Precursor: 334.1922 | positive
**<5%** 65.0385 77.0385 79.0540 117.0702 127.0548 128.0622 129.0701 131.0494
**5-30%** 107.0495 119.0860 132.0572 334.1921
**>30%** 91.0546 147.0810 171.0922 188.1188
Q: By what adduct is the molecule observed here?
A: [M+H]+
Q: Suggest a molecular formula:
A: C21H23N3O
Q: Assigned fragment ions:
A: 188.1188 C11H14N3+; 171.0922 C11H11N2+; 147.0810 C10H11O+; 119.0860 C9H11+; 107.0495 C7H7O+; 91.0546 C7H7+
Q: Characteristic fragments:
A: 91.0546 = benzyl/tropylium, 77.0385 = phenyl
Q: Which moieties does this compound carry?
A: secondary amine; benzene ring; imidazole
Q: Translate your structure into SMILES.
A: c1ccc(Cn2ccnc2CNC2CCCOc3ccccc32)cc1
Q: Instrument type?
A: Bruker timsTOF Pro 2
Q: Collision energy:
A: 20/40/60 eV combined
Q: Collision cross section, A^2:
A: 175.9
